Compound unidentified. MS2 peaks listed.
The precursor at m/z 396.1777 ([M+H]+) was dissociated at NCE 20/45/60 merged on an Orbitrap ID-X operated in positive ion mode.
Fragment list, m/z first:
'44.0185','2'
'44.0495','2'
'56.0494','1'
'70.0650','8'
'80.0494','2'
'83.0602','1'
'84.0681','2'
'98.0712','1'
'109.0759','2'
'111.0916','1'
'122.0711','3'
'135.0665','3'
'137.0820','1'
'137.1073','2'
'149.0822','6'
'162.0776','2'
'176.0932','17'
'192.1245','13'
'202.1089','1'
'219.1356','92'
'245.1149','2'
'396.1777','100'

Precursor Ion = C19H22N7O3+
Fragments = 219.1356 C10H15N6+; 192.1245 C9H14N5+; 176.0932 C8H10N5+
Formula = C19H21N7O3
Groups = aniline nitrogen, urea, benzene ring, piperazine
Smiles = Cc1nnc2cc(N3CCN(C(=O)Nc4ccc5c(c4)OCCO5)CC3)cnn12
Name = N-(2,3-DIHYDRO-1,4-BENZODIOXIN-6-YL)-4-{3-METHYL-[1,2,4]TRIAZOLO[4,3-B]PYRIDAZIN-7-YL}PIPERAZINE-1-CARBOXAMIDE
